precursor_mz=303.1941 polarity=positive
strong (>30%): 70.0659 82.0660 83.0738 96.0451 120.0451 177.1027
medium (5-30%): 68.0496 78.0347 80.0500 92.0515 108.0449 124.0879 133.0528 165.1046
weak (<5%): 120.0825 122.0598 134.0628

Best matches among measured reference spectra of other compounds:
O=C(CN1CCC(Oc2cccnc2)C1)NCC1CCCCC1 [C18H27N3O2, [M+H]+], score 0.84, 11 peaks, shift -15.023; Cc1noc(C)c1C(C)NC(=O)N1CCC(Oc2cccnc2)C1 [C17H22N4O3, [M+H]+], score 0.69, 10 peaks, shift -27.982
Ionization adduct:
[M+H]+
Formula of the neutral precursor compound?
C15H22N6O
Product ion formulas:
120.0451 C7H6NO+; 96.0451 C5H6NO+; 83.0738 C5H9N+; 82.0660 C5H8N+; 80.0500 C5H6N+; 78.0347 C5H4N+; 70.0659 C4H8N+; 68.0496 C4H6N+
Number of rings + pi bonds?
8
What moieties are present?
tertiary amine; pyridine; pyrrolidine
Which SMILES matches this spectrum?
CC(C)(C)n1nnnc1CN1CCC(Oc2cccnc2)C1
MS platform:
Bruker timsTOF Pro 2
Collision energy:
60 eV
